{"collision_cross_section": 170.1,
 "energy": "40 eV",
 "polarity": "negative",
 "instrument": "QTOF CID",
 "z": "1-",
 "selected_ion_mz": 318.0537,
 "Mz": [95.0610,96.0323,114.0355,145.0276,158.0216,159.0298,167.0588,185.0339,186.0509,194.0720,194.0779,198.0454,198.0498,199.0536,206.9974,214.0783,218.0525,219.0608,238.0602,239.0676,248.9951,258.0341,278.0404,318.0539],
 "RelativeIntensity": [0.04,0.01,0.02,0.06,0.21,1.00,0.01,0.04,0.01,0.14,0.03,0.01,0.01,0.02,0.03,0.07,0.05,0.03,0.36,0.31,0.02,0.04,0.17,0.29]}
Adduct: [M-H]-
Formula: C12H12F3N3O2S
Smiles: Cc1nc(S(=O)(=O)Nc2ccc(C(F)(F)F)cc2)cn1C
